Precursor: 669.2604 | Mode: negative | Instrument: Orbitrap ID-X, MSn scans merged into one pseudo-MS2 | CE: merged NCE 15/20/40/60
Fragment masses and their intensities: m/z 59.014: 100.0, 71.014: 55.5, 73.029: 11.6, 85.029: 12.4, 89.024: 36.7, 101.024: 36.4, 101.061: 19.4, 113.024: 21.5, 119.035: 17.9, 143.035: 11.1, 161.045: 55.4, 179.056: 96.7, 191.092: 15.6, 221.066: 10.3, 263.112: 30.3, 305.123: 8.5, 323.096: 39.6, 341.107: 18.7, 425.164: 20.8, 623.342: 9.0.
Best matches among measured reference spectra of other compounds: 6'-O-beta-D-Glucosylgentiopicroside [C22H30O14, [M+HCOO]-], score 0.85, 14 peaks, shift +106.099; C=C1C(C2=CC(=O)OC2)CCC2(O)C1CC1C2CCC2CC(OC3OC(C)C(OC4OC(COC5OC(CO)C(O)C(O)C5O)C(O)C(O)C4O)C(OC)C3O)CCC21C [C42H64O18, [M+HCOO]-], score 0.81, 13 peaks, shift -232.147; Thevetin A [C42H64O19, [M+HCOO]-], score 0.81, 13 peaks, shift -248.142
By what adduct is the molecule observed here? [M+HCOO]-
Predicted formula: C27H44O16
Which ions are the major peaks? 179.056 C6H11O6-; 71.014 C3H3O2-; 59.014 C2H3O2-
IHD? 6
NP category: Terpenoids > Monoterpenoids > Iridoids monoterpenoids
Title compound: Kanokoside D
Structure, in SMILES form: CC(C)CC(=O)OC1OC=C(COC2OC(COC3OC(CO)C(O)C(O)C3O)C(O)C(O)C2O)C2CC(O)C(CO)C12
Has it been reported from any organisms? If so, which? Valeriana officinalis, Valeriana fauriei
